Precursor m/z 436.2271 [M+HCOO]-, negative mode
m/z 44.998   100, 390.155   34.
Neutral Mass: 391.2293
Formula: C21H33N3O2S
Rdbe: 7
Name: N2,N2-DIMETHYL-N5-[3-(4-METHYLPIPERIDIN-1-YL)PROPYL]-4,5,6,7-TETRAHYDRO-1-BENZOTHIOPHENE-2,5-DICARBOXAMIDE
Smiles: s1c(C(=O)N(C)C)cc2c1CCC(C(=O)NCCCN1CCC(C)CC1)C2
Instrument: Orbitrap ID-X
Collision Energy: merged NCE 15/20/60
